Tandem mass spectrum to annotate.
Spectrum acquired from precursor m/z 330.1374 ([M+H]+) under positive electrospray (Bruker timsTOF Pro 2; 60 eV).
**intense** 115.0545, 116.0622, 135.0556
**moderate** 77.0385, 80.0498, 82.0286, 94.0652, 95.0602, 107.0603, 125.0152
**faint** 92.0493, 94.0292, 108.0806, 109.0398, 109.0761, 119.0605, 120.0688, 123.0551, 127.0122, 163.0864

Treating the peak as [M+H]+ leaves a neutral of 330.1374 - 1.0073 = 329.1301 Da.
Of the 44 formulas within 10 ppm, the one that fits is C18H20ClN3O (+1.9 ppm, RDBE 10).
The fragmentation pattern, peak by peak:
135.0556 C7H7N2O+, loss of C11H14ClN
125.0152 C7H6Cl+, loss of C11H15N3O; chlorobenzyl
116.0622 C9H8+, loss of C9H13ClN3O
115.0545 C9H7+, loss of C9H14ClN3O
82.0286 C4H4NO+, loss of C14H17ClN2
Give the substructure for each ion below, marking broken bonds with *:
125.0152 *C(*)c1ccc(Cl)cc1
116.0622 *c1ccc(C2CC2*)cc1
115.0545 *c1ccc(C2CC2*)cc1
82.0286 *C(=O)NC1CC1*
Identified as Cn1cc(C(=O)NC2CC2c2ccc(Cl)cc2)c(C2CCC2)n1 (molecular formula C18H20ClN3O).
Stereoisomers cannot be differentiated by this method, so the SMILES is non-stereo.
